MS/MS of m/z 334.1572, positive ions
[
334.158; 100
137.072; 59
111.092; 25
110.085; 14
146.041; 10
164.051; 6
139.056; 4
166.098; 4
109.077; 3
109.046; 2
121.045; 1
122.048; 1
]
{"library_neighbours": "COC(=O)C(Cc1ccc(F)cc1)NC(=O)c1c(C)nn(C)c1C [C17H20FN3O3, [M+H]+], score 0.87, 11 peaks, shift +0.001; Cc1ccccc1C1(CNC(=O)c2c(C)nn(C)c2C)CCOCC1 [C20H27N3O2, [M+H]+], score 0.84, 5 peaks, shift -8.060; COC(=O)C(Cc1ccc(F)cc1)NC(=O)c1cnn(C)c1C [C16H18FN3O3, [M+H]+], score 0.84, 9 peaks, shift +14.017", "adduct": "[M+H]+", "candidate_formulas": "C16H25ClFNO3 (-2.3 ppm), C17H20FN3O3 (+3.2 ppm), C25H19N (-5.5 ppm), C14H21F6NO (-8.4 ppm); 48 CHNOPSFCl formulas within 10 ppm", "formula": "C17H20FN3O3", "fragments": "164.051 C9H7FNO+; 146.041 C9H5FN+; 139.056 C8H8FO+; 111.092 C6H11N2+; 110.085 C6H10N2+", "smiles": "COC(=O)C(CNC(=O)c1c(C)nn(C)c1C)c1ccc(F)cc1", "instrument": "Bruker timsTOF Pro 2", "collision_energy": "20/40/60 eV combined", "ccs": "180.7"}
